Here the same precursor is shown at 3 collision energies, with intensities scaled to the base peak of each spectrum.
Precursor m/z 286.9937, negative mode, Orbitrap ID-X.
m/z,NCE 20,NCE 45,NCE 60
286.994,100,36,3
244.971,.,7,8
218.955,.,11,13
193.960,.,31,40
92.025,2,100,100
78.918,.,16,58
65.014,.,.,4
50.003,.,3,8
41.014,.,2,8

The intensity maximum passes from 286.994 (C12H8BrN4-) at low energy to 92.025 (C4H2N3-) at high energy.
Adduct	[M-H]-
Fragments	193.960 C8H5BrN-, 92.025 C4H2N3-, 78.918 Br-
Formula	C12H9BrN4
Class	Indoles and derivatives
Np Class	Alkaloids; Histidine alkaloids
Smiles	Nc1nccc(-c2c[nH]c3ccc(Br)cc23)n1
Name	4-(5-bromo-1H-indol-3-yl)pyrimidin-2-amine
